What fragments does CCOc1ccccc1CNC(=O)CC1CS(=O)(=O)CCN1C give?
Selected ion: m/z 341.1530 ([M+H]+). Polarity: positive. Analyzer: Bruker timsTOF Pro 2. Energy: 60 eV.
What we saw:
148.043 775 C5H10NO2S+
135.081 75 C9H11O+
120.012 199 C3H6NO2S+
117.071 33 C9H9+
115.054 50 C9H7+
107.086 60 C8H11+
107.049 265 C7H7O+
91.055 999 C7H7+
86.060 38 C4H8NO+
84.080 180 C5H10N+
82.065 419 C5H8N+
79.054 117 C6H7+
77.038 137 C6H5+
77.006 69 C2H5OS+
72.044 65 C3H6NO+
65.038 53 C5H5+
CCS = 183.1
